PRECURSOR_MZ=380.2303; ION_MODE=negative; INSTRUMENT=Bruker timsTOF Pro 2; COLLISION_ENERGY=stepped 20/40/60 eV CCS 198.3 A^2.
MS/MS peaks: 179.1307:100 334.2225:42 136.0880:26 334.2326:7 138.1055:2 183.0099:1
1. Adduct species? [M+HCOO]-
2. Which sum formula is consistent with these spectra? C17H29N5O2
3. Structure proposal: CC(C)c1nnc2n1CCN(C(=O)NCC1CC(C)(C)CO1)C2C
